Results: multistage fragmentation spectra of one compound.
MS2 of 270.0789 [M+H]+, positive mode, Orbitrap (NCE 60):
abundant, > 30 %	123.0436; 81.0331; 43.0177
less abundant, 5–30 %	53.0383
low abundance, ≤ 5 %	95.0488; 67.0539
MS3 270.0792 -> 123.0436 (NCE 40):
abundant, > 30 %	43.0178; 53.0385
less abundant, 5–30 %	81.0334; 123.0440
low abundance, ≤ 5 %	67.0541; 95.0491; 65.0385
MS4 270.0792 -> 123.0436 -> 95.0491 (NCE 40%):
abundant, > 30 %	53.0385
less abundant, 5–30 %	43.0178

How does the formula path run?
C12H16NO4S+ -(C5H9NO2S)-> C7H7O2+ -(CO)-> C6H7O+
Q: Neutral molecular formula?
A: C12H15NO4S
Q: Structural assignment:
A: Cc1cc(C(=O)NC2(C(=O)O)CCSC2)c(C)o1
